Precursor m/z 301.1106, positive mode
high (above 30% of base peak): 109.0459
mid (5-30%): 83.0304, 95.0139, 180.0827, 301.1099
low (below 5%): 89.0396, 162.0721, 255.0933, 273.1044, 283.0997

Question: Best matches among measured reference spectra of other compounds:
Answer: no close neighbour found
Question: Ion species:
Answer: [M+H]+
Question: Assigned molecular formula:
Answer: C15H13FN4O2
Question: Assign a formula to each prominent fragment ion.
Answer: 109.0459 C7H6F+, 95.0139 C5H3O2+
Question: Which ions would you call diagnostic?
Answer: 109.0459 = fluorobenzyl
Question: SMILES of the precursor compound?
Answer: Cc1c(NC(=O)c2ccoc2)nnn1Cc1ccccc1F
Question: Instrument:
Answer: Bruker timsTOF Pro 2
Question: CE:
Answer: stepped 20/40/60 eV
Question: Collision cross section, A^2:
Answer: 167.6
